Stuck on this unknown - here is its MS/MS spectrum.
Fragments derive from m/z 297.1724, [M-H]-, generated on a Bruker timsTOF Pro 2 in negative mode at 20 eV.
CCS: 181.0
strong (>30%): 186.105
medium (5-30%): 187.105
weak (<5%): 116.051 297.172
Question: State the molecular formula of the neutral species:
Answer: C17H22N4O
Question: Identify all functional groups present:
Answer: amide; benzene ring
Question: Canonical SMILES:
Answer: C(C(=O)NC1CCCC1)n1nc(C)nc1-c1cccc(C)c1
